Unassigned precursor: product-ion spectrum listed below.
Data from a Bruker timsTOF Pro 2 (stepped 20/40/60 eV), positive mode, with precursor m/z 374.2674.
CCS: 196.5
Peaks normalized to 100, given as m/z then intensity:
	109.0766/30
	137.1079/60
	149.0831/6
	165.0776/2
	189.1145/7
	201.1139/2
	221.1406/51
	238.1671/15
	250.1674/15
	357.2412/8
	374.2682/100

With [M+H]+ as the ion type, we get M = 374.2674 - 1.0073 = 373.2601.
Filtering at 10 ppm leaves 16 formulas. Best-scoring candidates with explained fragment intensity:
C16H32FN7O2 -0.1 ppm, 53%
C17H36N5O2P -1.4 ppm, 53%
C19H31N7O +3.0 ppm, 100%
C19H39N3S2 +4.2 ppm, 92%
C16H35N7OS -6.0 ppm, 53%
Second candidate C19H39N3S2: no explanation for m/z 189.1145. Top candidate C19H31N7O: C10H13N4+.
C19H31N7O (+3.0 ppm, RDBE 8) gives the best fit to the product ions.
Interpreting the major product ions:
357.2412 C19H29N6O+, loss of ammonia (H3N)
250.1674 C12H20N5O+, loss of C7H12N2
238.1671 C11H20N5O+, loss of C8H12N2
221.1406 C11H17N4O+, loss of C8H15N3
189.1145 C10H13N4+, loss of C9H19N3O
149.0831 C7H9N4+, loss of C12H23N3O
137.1079 C8H13N2+, loss of C11H19N5O
109.0766 C6H9N2+, loss of C13H23N5O
The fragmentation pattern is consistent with CCn1nc(C)c(CN(C)c2cc(N3CC(OC)CC3CN)ncn2)c1C, formula C19H31N7O.
